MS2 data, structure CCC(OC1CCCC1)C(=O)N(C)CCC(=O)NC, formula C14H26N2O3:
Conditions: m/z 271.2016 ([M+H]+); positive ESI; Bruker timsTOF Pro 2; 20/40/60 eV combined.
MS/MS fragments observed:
172.0974 = 100; 117.1027 = 92
74.0605 = 33; 240.1594 = 27
203.1396 = 25; 157.1341 = 25
130.0862 = 20; 86.0599 = 19
154.0865 = 16; 109.1024 = 8
84.0809 = 8; 118.0864 = 7
127.1125 = 6; 104.0701 = 4
112.0764 = 4; 69.0338 = 3
160.0959 = 3; 271.2028 = 2
69.0700 = 2
